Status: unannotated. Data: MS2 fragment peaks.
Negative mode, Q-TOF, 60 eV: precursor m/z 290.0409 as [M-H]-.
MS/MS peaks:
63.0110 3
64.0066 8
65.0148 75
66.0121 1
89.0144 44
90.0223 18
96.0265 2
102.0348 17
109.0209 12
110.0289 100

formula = C13H10FN3O2S
smiles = N#Cc1ccc(CS(=O)(=O)Nc2ccncc2F)cc1
